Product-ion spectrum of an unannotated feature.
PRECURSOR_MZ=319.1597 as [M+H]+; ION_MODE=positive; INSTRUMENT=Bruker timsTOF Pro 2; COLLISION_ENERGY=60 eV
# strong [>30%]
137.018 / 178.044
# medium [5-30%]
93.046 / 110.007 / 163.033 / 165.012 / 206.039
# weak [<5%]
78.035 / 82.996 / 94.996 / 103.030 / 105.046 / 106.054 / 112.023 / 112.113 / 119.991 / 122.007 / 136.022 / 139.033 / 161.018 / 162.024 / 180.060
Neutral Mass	318.1514
Fragments	206.039 C9H8N3OS+; 178.044 C8H8N3S+; 163.033 C8H7N2S+
Formula	C16H22N4OS
Rdbe	8
Groups	amide; aniline nitrogen; piperidine; thiophene; pyrimidine
Smiles	N1(C(=O)c2sc3nc(C)nc(N)c3c2C)CC(C)CCC1C
